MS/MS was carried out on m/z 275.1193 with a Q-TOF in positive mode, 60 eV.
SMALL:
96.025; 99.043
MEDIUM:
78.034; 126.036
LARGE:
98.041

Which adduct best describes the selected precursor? [M+H]+
Candidate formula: C15H15FN2O2
IHD? 9
Functional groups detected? amide, benzene ring, pyridine, aryl fluoride
Structure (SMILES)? CCc1ccc(NC(=O)Cn2cc(F)ccc2=O)cc1
